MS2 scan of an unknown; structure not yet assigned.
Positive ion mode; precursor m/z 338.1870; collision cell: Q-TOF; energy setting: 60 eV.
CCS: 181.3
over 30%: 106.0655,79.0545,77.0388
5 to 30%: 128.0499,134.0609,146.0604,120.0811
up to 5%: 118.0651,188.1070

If [M+H]+ is correct, the neutral compound is 338.1870 - 1.0073 = 337.1797 Da.
Taking C20H23N3O2 from the 30 candidates at 10 ppm (+2.1 ppm error, RDBE 11).
Given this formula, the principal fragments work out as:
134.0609 C8H8NO+, loss of C12H16N2O
128.0499 C9H6N+, loss of C11H18N2O2
106.0655 C7H8N+, loss of C13H16N2O2
79.0545 C6H7+, loss of C14H17N3O2
77.0388 C6H5+, loss of C14H19N3O2; phenyl
Fragment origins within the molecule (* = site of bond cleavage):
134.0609 *C(=O)c1ccc(C)nc1C
106.0655 *c1ccc(C)nc1C
79.0545 *c1ccccc1*
77.0388 *c1ccccc1*
The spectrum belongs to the C20H23N3O2 compound Cc1ccc(C(=O)NCCCC(=O)N2CCc3ccccc32)c(C)n1.
